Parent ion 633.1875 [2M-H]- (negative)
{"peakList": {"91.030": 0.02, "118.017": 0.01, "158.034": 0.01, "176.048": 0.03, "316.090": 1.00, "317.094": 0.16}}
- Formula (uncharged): C16H13F2N3O2
- Please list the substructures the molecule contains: amide, alcohol, nitrile, benzene ring, pyrrolidine, aryl fluoride
- Structure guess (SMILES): c1(C(=O)N2CC(O)CC2c2ccc(F)c(F)c2)c[nH]c(C#N)c1
- Which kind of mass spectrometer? Bruker timsTOF Pro 2
- Energy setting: stepped 20/40/60 eV
- CCS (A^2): 249.4
